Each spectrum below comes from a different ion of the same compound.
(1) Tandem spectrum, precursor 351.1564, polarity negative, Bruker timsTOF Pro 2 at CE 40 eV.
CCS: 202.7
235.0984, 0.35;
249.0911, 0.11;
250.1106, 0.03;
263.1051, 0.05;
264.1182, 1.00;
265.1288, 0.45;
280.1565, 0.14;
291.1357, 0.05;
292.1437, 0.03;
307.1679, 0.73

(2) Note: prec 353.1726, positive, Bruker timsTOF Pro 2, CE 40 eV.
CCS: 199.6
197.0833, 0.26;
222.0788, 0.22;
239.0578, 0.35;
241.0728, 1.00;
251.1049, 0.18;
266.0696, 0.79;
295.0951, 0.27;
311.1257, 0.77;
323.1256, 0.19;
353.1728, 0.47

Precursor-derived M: 352.1637 from 351.1564 as [M-H]-, 352.1653 from 353.1726 as [M+H]+.
formula	C18H20N6O2
fragments	from the [M+H]+ precursor, 323.1256 C16H15N6O2+; 311.1257 C15H15N6O2+; 295.0951 C14H11N6O2+; 251.1049 C13H11N6+; 222.0788 C12H8N5+
smiles	CC(C)n1ncc2c(C(=O)O)cc(C=Cc3cnc(N(C)C)nc3)nc21
